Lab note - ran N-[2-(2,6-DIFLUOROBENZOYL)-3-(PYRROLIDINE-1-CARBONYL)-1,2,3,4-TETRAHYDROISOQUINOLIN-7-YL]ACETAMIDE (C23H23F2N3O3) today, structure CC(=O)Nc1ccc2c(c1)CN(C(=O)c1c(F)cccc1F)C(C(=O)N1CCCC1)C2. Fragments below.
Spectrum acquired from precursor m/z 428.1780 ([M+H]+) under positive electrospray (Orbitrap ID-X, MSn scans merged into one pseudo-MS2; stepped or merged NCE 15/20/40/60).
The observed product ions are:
mz,intensity,formula
63.0228,17,
93.0134,2,C6H2F+
113.0196,2,C6H3F2+
141.0144,100,C7H3F2O+
329.1093,48,C18H15F2N2O2+
357.1044,24,C19H15F2N2O3+
